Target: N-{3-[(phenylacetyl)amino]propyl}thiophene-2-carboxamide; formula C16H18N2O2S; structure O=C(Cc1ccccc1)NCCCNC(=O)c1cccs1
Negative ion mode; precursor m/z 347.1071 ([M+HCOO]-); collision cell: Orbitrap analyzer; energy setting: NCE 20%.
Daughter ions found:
strong (>30%): 44.9979 301.1026 [C16H17N2O2S-]
medium (5-30%): 183.0600 [C8H11N2OS-] 217.0987 [C12H13N2O2-]
weak (<5%): 41.9983 [CNO-]
